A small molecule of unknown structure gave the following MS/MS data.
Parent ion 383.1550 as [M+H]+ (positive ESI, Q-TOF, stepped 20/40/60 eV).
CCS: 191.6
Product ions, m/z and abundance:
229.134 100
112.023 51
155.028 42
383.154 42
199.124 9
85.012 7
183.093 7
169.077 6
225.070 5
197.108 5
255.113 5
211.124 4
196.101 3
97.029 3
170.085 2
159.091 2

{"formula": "C20H22N4O2S", "groups": "amide; benzene ring; pyrazole; thiazole", "smiles": "Cc1ccccc1-n1nccc1C1OCCC1C(=O)NCCc1cscn1"}
